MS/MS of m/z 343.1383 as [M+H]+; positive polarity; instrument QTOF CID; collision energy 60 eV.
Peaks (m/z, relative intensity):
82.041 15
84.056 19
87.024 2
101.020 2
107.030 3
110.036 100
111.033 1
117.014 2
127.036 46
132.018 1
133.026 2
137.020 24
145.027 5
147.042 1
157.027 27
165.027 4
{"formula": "C15H17F3N4O2", "smiles": "CC(C)n1nccc1NC(=O)NC(CO)c1cc(F)c(F)c(F)c1"}
